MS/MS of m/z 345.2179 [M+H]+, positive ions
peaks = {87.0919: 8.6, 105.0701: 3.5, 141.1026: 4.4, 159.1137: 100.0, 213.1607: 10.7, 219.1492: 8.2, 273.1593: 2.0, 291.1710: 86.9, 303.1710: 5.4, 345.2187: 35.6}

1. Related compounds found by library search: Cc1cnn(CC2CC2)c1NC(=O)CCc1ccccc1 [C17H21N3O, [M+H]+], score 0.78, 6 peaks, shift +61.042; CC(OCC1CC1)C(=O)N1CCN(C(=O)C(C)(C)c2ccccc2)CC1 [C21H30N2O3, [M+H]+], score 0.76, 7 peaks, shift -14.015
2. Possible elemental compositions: C13H28N8OS (-0.2 ppm), C20H28N2O3 (+1.8 ppm), C17H32ClF3O (+3.6 ppm), C15H29ClN6O (+4.3 ppm), C20H28F4 (-6.1 ppm); 27 CHNOPSFCl formulas within 10 ppm
3. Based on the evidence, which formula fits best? C20H28N2O3
4. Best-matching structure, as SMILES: Cc1ccccc1CC(=O)N1CCN(C(=O)C(C)OCC2CC2)CC1
5. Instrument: Bruker timsTOF Pro 2
6. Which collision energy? 20 eV
7. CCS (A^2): 186.7
